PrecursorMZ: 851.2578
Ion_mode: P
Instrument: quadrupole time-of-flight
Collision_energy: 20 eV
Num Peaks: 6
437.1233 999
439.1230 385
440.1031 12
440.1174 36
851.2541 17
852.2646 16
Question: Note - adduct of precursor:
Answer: [2M+Na]+
Question: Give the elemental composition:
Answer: C22H23ClN2O4
